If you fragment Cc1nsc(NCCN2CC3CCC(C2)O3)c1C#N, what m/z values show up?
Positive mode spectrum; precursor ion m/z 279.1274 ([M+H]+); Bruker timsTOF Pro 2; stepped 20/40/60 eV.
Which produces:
**STRONG, 30-100%** 279.1284; 140.1076
**MEDIUM, 5-30%** 166.0441; 261.1174; 98.0064; 96.0814
**WEAK, 0-5%** 114.0921; 139.0331
Ion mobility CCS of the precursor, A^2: 162.4
